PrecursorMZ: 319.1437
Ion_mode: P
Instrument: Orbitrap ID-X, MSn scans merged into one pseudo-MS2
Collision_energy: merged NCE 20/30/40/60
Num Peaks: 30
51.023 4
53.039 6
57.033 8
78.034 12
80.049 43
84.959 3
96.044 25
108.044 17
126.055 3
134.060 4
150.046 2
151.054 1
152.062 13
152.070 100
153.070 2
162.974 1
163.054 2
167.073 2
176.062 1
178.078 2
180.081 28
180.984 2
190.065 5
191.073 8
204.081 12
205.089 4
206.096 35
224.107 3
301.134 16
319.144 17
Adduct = [M+H]+
Formula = C20H18N2O2
Smiles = OC(COc1ccccn1)Cn1c2ccccc2c2ccccc21
Name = 1-(9H-carbazol-9-yl)-3-(pyridin-2-yloxy)propan-2-ol
